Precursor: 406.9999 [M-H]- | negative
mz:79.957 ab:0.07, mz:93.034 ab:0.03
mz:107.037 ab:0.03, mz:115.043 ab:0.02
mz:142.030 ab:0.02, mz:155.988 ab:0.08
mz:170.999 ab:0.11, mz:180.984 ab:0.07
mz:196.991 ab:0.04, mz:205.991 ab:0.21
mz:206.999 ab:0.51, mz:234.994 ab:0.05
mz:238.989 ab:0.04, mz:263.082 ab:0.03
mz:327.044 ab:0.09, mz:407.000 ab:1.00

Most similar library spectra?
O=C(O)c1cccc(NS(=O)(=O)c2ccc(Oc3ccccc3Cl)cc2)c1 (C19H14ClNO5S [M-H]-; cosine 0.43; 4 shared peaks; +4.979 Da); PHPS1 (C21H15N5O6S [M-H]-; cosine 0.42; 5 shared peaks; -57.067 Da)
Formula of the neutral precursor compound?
C16H12N2O7S2
Any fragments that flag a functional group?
79.957 = SO3 radical anion
So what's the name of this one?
Food Yellow 3 free acid
Structure, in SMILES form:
O=S(=O)(O)c1ccc(N=Nc2c(O)ccc3cc(S(=O)(=O)O)ccc23)cc1
Instrument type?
Orbitrap ID-X
Energy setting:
stepped or merged NCE 20/45/60
